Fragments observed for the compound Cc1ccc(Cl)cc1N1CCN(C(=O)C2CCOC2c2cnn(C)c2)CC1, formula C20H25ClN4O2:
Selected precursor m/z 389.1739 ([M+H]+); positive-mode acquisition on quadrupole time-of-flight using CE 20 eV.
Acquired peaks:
Major (> 30 %): [209.084 [C11H14ClN2+] / 237.079 [C12H14ClN2O+] / 307.121 [C16H20ClN2O2+]]
Moderate (5–30 %): [179.082 [C9H11N2O2+] / 181.098 [C9H13N2O2+] / 389.175 [C20H26ClN4O2+]]
Minor (≤ 5 %): [135.092 [C8H11N2+] / 208.077 / 211.100 [C11H16ClN2+] / 371.163 [C20H24ClN4O+]]
